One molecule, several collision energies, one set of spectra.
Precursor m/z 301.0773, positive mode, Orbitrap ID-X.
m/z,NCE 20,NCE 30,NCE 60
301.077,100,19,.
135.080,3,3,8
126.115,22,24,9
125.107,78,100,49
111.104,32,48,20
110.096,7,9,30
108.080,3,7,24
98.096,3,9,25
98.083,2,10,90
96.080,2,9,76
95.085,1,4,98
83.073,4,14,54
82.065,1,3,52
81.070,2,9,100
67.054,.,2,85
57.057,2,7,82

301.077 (C13H18ClN2O2S+) dominates at low energy and 81.070 (C6H9+) at high energy.
Ionized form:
[M+H]+
Product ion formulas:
126.115 C7H14N2+, 125.107 C7H13N2+, 111.104 C7H13N+, 110.096 C7H12N+, 108.080 C7H10N+, 98.096 C6H12N+, 98.083 C5H10N2+, 96.080 C6H10N+
Candidate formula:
C13H17ClN2O2S
Record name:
4-chloro-N'-cycloheptylidenebenzenesulfonohydrazide
Candidate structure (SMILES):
O=S(=O)(NN=C1CCCCCC1)c1ccc(Cl)cc1
